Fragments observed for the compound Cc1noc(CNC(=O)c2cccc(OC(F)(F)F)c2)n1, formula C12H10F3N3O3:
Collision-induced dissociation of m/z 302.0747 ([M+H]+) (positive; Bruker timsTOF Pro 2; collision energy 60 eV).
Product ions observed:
above 30% of base peak:
75.024; 95.030
5-30%:
74.016; 92.026; 161.021; 189.028
below 5%:
68.996; 123.036; 189.016
